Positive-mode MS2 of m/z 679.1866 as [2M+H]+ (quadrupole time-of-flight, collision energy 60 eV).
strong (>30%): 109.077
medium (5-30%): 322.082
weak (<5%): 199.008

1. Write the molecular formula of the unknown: C14H17N3O5S
2. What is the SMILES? CCc1cc(CNS(=O)(=O)c2ccc(OC)c(C(=O)O)c2)[nH]n1
